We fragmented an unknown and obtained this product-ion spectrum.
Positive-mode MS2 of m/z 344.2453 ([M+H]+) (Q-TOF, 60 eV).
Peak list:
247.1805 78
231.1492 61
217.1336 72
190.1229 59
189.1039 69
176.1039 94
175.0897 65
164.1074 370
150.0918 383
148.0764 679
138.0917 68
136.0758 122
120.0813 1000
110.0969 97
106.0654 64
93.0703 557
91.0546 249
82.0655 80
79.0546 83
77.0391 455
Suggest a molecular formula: C19H29N5O. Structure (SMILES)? COc1c(C)cnc(CN2CCCCC2Cn2nc(C)nc2C)c1C.
